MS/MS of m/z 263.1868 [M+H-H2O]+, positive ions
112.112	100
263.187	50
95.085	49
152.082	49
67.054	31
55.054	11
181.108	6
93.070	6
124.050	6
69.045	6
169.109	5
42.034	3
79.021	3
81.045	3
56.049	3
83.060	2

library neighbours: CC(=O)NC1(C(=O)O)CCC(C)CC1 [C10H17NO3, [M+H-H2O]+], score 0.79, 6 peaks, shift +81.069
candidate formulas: C14H24N4O2 (+0.6 ppm), C11H25FN4O3 (-3.5 ppm), C9H25ClN8 (+3.6 ppm)
formula: C14H24N4O2
fragments: 152.082 C7H10N3O+; 112.112 C7H14N+; 95.085 C7H11+
rdbe: 5
smiles: CCc1nn(C)cc1NC(=O)NCC1(O)CCCCC1
name: 3-(3-ethyl-1-methyl-1H-pyrazol-4-yl)-1-[(1-hydroxycyclohexyl)methyl]urea
instrument: Orbitrap ID-X, MSn scans merged into one pseudo-MS2
collision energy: NCE 20/30/40/60 merged
